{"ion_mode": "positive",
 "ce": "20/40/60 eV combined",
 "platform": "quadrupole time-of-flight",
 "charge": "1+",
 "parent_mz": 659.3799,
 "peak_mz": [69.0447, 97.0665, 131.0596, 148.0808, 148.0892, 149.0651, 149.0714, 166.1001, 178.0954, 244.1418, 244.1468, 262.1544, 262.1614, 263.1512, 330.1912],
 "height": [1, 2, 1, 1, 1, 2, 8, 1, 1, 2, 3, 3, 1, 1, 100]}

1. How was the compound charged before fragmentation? [2M+H]+
2. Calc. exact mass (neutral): 329.1852
3. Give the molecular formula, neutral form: C17H23N5O2
4. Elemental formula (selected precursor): C34H47N10O4+
5. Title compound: rac-3-(ethylamino)-N-[(1R,2R)-2-hydroxy-4-[(1H-imidazol-1-yl)methyl]cyclopentyl]pyridine-2-carboxamide
6. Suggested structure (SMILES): CCNc1cccnc1C(=O)NC1CC(Cn2ccnc2)CC1O
